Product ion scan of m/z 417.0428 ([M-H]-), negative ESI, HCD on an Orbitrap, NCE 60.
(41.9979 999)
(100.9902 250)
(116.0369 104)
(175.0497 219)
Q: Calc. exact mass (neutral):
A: 418.0503
Q: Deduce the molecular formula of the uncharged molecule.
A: C18H15ClN4O4S
Q: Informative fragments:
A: 41.9979 = cyanate
Q: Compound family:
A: N-phenylthioureas
Q: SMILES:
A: COC(=O)c1ccc(NC(=S)NC(=O)c2ccc(Cn3cc(Cl)cn3)o2)cc1
